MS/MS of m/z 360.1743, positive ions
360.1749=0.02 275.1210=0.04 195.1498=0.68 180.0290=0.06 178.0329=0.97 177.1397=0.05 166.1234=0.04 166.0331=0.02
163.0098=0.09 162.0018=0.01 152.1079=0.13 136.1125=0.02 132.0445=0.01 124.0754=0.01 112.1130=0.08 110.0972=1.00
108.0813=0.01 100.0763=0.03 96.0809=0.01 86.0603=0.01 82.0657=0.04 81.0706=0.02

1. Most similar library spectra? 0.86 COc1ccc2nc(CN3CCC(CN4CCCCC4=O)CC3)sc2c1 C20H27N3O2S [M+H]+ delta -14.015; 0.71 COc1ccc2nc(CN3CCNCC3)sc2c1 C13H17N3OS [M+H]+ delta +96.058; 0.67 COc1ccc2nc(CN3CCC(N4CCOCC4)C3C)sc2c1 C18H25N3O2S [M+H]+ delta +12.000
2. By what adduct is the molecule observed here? [M+H]+
3. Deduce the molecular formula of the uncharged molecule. C19H25N3O2S
4. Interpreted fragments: 195.1498 C11H19N2O+; 178.0329 C9H8NOS+; 110.0972 C7H12N+
5. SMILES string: COc1ccc2nc(CN3CCCC(N4CCCC4=O)CC3)sc2c1
6. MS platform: Bruker timsTOF Pro 2
7. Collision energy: 40 eV
8. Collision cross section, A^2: 189.0
